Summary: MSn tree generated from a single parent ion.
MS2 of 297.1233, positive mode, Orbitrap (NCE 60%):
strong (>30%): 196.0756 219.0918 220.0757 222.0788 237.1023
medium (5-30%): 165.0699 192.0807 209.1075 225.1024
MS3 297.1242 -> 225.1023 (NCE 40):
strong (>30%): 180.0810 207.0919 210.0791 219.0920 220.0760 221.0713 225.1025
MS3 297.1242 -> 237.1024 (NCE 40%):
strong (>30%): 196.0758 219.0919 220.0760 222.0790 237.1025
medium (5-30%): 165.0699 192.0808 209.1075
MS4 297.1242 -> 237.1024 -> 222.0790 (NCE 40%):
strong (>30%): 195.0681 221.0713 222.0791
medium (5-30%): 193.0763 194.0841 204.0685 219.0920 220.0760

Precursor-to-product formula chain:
C17H17N2O3+ -(C3H4O2)-> C14H13N2O+
C17H17N2O3+ -(C2H4O2)-> C15H13N2O+ -(CH3)-> C14H10N2O+
- Selected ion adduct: [M+H]+
- Top-ranked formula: C17H16N2O3
- Output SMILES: Cc1c[nH]c(C=C2C(=O)Nc3ccccc32)c1CCC(=O)O
